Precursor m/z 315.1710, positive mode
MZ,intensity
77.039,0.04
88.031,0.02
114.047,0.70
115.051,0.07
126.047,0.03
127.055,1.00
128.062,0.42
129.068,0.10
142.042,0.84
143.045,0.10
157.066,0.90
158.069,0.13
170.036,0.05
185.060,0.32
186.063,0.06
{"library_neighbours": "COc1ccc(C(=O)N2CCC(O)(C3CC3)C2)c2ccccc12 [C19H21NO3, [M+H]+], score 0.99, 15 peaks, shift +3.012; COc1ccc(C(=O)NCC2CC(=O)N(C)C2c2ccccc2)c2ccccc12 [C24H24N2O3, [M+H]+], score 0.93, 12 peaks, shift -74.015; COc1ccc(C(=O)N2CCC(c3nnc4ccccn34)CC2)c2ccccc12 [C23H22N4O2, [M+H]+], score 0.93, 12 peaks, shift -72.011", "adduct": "[M+H]+", "neutral_mass": "314.1630", "formula": "C18H22N2O3", "fragments": "185.060 C12H9O2+, 157.066 C11H9O+, 142.042 C10H6O+, 127.055 C10H7+, 114.047 C9H6+", "diagnostic_ions": "77.039 = phenyl", "smiles": "COc1ccc(C(=O)NCC2(N)CCOCC2)c2ccccc12", "name": "N-[(4-aminooxan-4-yl)methyl]-4-methoxynaphthalene-1-carboxamide", "instrument": "Bruker timsTOF Pro 2", "collision_energy": "60 eV", "ccs": "179.1"}
